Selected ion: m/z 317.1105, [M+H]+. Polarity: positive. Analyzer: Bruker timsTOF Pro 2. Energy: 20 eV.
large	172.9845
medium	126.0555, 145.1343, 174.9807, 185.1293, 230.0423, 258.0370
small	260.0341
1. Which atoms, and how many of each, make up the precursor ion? C12H21N4O2S2+
2. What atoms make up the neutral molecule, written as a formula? C12H20N4O2S2
3. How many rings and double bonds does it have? 5
4. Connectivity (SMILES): CCN(CC(=O)NC(C)C)C(=O)CSc1nnc(C)s1
